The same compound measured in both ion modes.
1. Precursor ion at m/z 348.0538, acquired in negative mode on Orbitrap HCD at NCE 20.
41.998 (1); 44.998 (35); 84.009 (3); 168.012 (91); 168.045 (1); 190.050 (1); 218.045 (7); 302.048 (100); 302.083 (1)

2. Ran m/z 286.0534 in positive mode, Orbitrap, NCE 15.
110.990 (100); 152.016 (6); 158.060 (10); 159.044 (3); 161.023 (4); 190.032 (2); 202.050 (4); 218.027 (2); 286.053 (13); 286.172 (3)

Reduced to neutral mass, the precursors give 303.0556 from 348.0538 as [M+HCOO]-, 303.0567 from 286.0534 as [M+H-H2O]+.
1. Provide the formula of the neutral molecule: C15H13NO4S
2. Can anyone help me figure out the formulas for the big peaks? from the [M+HCOO]- precursor, 302.048 C15H12NO4S-; 218.045 C11H8NO4-; 168.012 C7H6NO2S-
3. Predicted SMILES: o1c(-c2ccco2)ccc1C(O)CNC(=O)c1cccs1
